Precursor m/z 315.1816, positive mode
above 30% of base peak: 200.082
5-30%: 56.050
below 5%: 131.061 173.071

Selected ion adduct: [M+H]+. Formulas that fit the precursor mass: C17H22N4O2 (+0.2 ppm), C8H24FN8O2P (-0.2 ppm), C9H24ClFN8O (-0.8 ppm), C14H23FN4O3 (-3.5 ppm); 14 CHNOPSFCl formulas within 5 ppm. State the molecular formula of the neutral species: C17H22N4O2. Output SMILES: c1cn(C)c(-c2cccc(NC(=O)N3CCCC(CO)C3)c2)n1. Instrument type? Orbitrap ID-X. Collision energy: NCE 60.
